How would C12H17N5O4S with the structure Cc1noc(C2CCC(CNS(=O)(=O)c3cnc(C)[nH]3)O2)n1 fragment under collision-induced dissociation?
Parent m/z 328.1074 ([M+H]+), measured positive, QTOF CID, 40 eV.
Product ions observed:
+++ [> 30 %]: 145.007 | ++ [5–30 %]: 80.049, 81.044, 82.065, 83.049, 83.060, 93.034, 99.068, 100.076, 111.056, 113.017, 129.012, 131.028, 147.003, 149.071, 162.034, 167.082, 174.033, 184.108 | + [≤ 5 %]: 85.040
Collision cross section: 167.8
